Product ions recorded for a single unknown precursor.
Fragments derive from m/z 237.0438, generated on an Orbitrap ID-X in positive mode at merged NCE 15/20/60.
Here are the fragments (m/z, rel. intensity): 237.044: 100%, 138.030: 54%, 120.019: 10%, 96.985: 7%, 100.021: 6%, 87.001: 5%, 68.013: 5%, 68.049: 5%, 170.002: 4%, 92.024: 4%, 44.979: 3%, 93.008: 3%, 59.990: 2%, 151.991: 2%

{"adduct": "[M+H]+", "fragments": "96.985 C3HN2S+; 87.001 C2H3N2S+", "formula": "C9H8N4O2S", "smiles": "O=C(O)c1cn(-c2nc(C3CC3)ns2)cn1", "name": "1-(3-cyclopropyl-1,2,4-thiadiazol-5-yl)-1H-imidazole-4-carboxylic acid"}
